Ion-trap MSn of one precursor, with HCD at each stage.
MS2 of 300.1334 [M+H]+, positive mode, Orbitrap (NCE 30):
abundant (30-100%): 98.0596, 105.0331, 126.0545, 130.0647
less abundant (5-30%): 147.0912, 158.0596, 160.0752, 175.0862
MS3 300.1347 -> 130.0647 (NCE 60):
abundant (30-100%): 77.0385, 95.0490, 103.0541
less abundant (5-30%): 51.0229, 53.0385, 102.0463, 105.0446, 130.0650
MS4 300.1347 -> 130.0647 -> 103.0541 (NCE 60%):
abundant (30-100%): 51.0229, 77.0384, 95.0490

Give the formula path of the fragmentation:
C16H18N3O3+ -(C7H10N2O3)-> C9H8N+ -(CHN)-> C8H7+
1. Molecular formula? C16H17N3O3
2. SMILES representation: Cc1noc(-c2ccccc2)c1NC(=O)C1CCNC(=O)C1
